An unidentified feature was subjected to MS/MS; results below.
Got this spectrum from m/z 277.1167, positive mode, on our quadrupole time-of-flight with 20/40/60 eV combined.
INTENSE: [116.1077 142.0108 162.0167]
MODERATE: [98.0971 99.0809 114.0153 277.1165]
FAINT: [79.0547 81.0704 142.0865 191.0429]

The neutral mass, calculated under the [M+H]+ assumption, is 277.1167 - 1.0073 = 276.1094 Da.
formula_candidates=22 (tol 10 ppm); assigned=C12H15F3N2O2; error=+3.1 ppm; rdbe=5
Working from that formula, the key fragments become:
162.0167 C6H3F3NO+, loss of C6H13NO
116.1077 C6H14NO+, loss of C6H2F3NO
114.0153 C5H2F2N+, loss of C7H14FNO2
99.0809 C6H11O+, loss of C6H5F3N2O
98.0971 C6H12N+, loss of C6H4F3NO2
81.0704 C6H9+, loss of C6H7F3N2O2
Give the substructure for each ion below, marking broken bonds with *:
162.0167 *C(=O)c1ccc(C(F)(F)F)[nH]1
116.1077 *NCCC1CCOC1
99.0809 *CCC1CCOC1
The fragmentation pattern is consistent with O=C(NCCC1CCOC1)c1ccc(C(F)(F)F)[nH]1, formula C12H15F3N2O2.
